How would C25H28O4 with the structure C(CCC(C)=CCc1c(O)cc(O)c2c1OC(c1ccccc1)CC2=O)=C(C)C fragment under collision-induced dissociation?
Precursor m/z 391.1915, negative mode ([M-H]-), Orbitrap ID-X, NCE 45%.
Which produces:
(267.065,1000) (C16H11O4-)
(218.058,754) (C12H10O4-)
(391.190,685) (C25H27O4-)
(190.063,569) (C11H10O3-)
(287.128,329) (C17H19O4-)
(279.065,252)
(189.055,248) (C11H9O3-)
(203.035,222) (C11H7O4-)
